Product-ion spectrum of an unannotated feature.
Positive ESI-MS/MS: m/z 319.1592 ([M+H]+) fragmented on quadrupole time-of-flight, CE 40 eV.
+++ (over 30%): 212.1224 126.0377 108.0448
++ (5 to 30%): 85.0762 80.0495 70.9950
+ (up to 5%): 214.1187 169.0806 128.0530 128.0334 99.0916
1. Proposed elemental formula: C16H22N4OS
2. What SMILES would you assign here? CCc1nc(CN2CCN(C(=O)c3c[nH]cc3C)CC2)cs1
